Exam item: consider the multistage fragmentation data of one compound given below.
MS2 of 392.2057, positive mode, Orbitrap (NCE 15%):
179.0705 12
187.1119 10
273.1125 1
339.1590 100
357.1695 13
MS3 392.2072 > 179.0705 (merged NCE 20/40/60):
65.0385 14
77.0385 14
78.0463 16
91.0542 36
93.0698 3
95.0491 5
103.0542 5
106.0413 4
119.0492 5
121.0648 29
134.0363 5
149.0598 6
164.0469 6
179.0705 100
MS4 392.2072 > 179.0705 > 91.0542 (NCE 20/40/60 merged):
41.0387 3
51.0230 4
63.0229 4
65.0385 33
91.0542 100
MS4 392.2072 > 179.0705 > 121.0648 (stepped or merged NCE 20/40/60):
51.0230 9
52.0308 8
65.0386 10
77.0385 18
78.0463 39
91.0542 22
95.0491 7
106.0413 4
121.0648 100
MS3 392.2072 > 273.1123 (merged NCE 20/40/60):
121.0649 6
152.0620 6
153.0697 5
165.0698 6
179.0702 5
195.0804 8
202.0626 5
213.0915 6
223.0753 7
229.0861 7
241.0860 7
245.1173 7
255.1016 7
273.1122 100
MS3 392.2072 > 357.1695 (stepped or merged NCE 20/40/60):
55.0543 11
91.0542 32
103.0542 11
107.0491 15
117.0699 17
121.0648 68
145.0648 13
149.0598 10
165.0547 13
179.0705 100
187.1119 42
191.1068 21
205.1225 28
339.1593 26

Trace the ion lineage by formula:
C21H30NO6+ -(C11H19NO3)-> C10H11O3+ -(C3H4O3)-> C7H7+
C21H30NO6+ -(C11H19NO3)-> C10H11O3+ -(C2H2O2)-> C8H9O+
C21H30NO6+ -(C5H13NO2)-> C16H17O4+
C21H30NO6+ -(H5NO)-> C21H25O5+
{"adduct": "[M+NH4]+", "formula": "C21H26O6", "class": "Stilbenes", "smiles": "COc1cc(CCc2ccc(OCC(O)C(C)(C)O)cc2)cc2c1OCO2", "name": "1-[4-[2-(7-methoxy-1,3-benzodioxol-5-yl)ethyl]phenoxy]-3-methylbutane-2,3-diol"}
